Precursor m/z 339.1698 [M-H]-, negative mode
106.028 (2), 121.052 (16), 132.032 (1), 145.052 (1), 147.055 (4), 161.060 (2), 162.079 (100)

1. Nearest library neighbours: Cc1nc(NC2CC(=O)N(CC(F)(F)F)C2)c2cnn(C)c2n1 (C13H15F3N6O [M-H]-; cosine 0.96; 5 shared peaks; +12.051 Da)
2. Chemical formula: C16H20N8O
3. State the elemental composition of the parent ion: C16H19N8O-
4. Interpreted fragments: 162.079 C7H8N5-; 147.055 C8H7N2O-
5. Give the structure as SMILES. Cc1nc(NC2CC(=O)N(C)C2c2ccnn2C)c2cnn(C)c2n1
6. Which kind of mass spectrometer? Bruker timsTOF Pro 2
7. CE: 40 eV
